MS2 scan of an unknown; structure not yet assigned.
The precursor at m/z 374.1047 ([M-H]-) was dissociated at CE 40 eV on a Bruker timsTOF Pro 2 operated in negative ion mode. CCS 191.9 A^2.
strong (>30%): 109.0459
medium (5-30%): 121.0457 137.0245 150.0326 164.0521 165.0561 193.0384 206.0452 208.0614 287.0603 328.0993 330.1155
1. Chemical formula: C19H18FNO6
2. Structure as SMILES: COc1cc(C(=O)NC(Cc2ccc(F)cc2)C(=O)O)cc2c1OCCO2
